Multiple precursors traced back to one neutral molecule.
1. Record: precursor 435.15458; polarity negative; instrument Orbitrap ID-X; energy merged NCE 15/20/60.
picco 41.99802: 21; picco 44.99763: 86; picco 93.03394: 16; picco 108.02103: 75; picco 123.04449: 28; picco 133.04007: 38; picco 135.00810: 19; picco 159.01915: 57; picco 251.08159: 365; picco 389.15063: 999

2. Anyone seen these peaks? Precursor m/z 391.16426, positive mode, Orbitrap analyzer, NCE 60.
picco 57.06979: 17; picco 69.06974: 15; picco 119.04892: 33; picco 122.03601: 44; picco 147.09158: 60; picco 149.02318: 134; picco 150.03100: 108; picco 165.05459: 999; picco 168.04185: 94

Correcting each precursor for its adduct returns 390.1564 from 435.15458 as [M+HCOO]-; 390.1570 from 391.16426 as [M+H]+.
formula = C23H22N2O4
fragments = from the [M+H]+ precursor, 165.05459 C9H9O3+; 150.03100 C8H6O3+; 149.02318 C8H5O3+; 122.03601 C7H6O2+; 119.04892 C8H7O+
name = 2,6-dimethoxy-N-{3-[(2-methylbenzoyl)amino]phenyl}benzamide
smiles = COc1cccc(OC)c1C(=O)Nc1cccc(NC(=O)c2ccccc2C)c1
